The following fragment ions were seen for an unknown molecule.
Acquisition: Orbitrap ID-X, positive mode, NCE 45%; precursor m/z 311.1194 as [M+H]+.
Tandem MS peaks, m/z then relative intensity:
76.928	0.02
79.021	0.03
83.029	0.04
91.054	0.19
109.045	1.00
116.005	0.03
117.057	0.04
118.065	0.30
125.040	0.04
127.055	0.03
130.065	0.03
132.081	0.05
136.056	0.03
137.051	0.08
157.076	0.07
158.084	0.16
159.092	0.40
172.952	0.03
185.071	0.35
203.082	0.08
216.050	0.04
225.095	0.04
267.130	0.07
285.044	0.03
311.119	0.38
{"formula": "C18H15FN2O2", "smiles": "Cc1c(F)cccc1OC(=O)c1cnn(-c2ccccc2)c1C", "name": "(3-fluoro-2-methylphenyl) 5-methyl-1-phenylpyrazole-4-carboxylate"}
